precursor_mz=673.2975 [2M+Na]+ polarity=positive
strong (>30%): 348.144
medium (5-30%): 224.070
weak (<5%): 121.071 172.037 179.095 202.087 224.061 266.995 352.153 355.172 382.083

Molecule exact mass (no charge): 325.1539. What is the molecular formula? C17H19N5O2. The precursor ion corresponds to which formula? C34H38N10NaO4+. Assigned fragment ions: 348.144 C17H19N5NaO2+; 224.070 C14H10NO2+. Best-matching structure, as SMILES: Cc1cccc(N2CC(C(=O)N3CCCn4ncnc43)CC2=O)c1. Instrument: Bruker timsTOF Pro 2. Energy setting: 60 eV. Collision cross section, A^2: 257.1.
